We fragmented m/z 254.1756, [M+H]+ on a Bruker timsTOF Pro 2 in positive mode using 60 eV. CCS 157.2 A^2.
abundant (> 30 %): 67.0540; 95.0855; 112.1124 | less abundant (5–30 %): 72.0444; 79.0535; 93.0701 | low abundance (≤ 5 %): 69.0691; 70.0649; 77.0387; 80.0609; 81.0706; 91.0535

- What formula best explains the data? C14H23NO3
- SMILES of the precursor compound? COC(=O)C1(NC(=O)C2CCC2)CCCCCC1
